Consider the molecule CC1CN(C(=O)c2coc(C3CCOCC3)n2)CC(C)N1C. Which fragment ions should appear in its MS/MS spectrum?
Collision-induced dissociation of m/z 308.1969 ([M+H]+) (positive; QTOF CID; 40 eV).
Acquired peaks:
> 30 %: 180.0664 [C9H10NO3+]	251.1395 [C13H19N2O3+]
5–30 %: 100.0769 [C5H10NO+]	150.0563 [C8H8NO2+]	152.0716 [C8H10NO2+]	223.1447 [C12H19N2O2+]	277.1549 [C15H21N2O3+]
CCS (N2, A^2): 179.7
